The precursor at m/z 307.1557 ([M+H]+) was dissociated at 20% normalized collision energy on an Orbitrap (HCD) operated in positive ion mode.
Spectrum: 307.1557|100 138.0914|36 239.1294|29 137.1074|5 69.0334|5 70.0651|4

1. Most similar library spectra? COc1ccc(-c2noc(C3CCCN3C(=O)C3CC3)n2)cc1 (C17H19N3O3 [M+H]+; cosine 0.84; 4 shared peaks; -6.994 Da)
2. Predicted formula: C18H18N4O
3. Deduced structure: C1(C(=O)N2CCN(c3c(C#N)cnc4ccccc34)CC2)CC1
